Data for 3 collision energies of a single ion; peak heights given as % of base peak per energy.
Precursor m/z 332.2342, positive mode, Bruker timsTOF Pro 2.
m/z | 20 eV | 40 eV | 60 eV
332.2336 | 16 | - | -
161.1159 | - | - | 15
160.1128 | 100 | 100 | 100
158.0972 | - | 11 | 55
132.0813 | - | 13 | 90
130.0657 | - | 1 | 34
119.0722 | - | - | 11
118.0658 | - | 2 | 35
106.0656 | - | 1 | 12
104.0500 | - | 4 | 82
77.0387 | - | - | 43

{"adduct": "[M+H]+", "formula": "C19H29N3O2", "smiles": "CN(CC(O)CN1CCCC1=O)C1CCCN(c2ccccc2)C1", "name": "1-{2-hydroxy-3-[methyl(1-phenylpiperidin-3-yl)amino]propyl}pyrrolidin-2-one"}
